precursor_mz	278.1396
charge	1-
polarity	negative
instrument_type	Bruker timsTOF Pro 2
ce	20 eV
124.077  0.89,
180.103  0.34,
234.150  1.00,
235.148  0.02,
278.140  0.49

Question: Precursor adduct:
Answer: [M-H]-
Question: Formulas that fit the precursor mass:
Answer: C15H21NO4 (-0.7 ppm), C10H22ClN5O2 (+2.4 ppm), C8H21N7O2S (-3.1 ppm), C12H22FNO5 (-4.7 ppm), C16H17N5 (-5.4 ppm); 14 CHNOPSFCl formulas within 10 ppm
Question: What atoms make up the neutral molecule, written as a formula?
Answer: C15H21NO4
Question: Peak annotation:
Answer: 234.150 C14H20NO2-; 180.103 C10H14NO2-; 124.077 C7H10NO-
Question: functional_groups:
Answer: carboxylic acid; amide; furan
Question: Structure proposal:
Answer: Cc1oc(CN(C)C(=O)CC2CCCC2)cc1C(=O)O
